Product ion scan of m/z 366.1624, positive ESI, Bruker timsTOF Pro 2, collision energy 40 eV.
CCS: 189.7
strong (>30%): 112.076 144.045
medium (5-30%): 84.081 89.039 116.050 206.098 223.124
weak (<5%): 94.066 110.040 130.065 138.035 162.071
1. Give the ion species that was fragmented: [M+H]+
2. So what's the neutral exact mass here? 365.1540
3. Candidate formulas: C13H27N5O3S2 (-1.1 ppm), C11H21F2N9OS (-1.8 ppm), C21H20FN3O2 (+3.2 ppm), C13H19F4N7O (-9.9 ppm); 70 CHNOPSFCl formulas within 10 ppm
4. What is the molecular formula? C21H20FN3O2
5. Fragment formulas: 223.124 C12H16FN2O+; 144.045 C9H6NO+; 116.050 C8H6N+; 112.076 C6H10NO+; 84.081 C5H10N+
6. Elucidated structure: [nH]1c(C(=O)N2CCC(C(=O)Nc3ccc(F)cc3)CC2)cc2ccccc12
